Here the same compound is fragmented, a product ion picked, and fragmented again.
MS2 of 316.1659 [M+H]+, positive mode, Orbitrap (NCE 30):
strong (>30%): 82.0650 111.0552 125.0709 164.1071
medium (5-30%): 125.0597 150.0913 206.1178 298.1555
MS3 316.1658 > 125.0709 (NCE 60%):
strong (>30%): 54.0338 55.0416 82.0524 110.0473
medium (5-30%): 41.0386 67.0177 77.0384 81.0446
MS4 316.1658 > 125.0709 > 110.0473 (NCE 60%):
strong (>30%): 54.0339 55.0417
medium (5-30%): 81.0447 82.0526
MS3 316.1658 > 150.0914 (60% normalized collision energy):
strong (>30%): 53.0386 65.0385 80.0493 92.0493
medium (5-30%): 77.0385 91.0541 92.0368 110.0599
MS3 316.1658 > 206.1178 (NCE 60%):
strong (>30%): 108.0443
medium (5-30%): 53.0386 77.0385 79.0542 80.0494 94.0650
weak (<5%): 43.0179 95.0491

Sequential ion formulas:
C17H22N3O3+ -(C11H13NO2)-> C6H9N2O+ -(CH3)-> C5H6N2O+
C17H22N3O3+ -(C8H10N2O2)-> C9H12NO+
1. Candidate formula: C17H21N3O3
2. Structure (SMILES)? C(=O)(CC1(n2cccc2)CCOCC1)Nc1cccnc1OC
3. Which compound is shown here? EiM08-38832
